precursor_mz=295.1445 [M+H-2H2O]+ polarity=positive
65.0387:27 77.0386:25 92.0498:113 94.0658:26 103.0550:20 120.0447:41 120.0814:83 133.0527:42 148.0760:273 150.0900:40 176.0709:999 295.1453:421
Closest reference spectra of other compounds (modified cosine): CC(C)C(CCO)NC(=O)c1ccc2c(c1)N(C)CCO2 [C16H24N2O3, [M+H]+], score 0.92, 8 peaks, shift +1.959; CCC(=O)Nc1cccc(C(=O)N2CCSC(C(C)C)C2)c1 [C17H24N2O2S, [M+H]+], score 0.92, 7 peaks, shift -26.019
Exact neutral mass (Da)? 330.1580
Molecular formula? C18H22N2O4
Which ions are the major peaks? 176.0709 C10H10NO2+; 148.0760 C9H10NO+; 133.0527 C8H7NO+; 120.0814 C8H10N+; 92.0498 C6H6N+
functional_groups: carboxylic acid; amide; lactam; benzene ring
Any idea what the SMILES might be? C1CN(C(=O)C2CCC(C(=O)O)C2)C(c2ccccc2)CC(=O)N1
Instrument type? Bruker timsTOF Pro 2
Which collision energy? stepped 20/40/60 eV
Collision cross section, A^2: 176.9
